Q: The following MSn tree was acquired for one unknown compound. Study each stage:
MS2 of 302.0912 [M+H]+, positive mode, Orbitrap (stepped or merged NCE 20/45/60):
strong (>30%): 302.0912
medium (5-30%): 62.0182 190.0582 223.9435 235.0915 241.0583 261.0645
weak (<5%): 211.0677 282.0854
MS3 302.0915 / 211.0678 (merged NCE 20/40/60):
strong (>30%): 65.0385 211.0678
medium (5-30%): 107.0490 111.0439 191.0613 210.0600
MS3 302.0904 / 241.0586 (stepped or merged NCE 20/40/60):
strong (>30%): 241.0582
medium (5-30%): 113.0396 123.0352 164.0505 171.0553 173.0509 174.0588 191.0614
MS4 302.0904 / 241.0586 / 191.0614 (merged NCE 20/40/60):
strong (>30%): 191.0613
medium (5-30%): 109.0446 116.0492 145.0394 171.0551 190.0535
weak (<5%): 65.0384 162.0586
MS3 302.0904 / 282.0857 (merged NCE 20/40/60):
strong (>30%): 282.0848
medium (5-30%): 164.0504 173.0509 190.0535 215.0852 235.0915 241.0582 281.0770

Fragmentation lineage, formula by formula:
C13H12F4N3O+, minus C2H4FN gives C11H8F3N2O+, minus CF2 gives C10H8FN2O+
C13H12F4N3O+, minus FH gives C13H11F3N3O+
Question: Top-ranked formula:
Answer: C13H11F4N3O
Question: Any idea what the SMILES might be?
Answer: c1cc(Nc2cc(C(F)F)nc(C)n2)ccc1OC(F)F
